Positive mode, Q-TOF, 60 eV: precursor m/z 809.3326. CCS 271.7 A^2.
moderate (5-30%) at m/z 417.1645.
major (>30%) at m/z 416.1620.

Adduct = [2M+Na]+
Formula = C19H27N3O4S
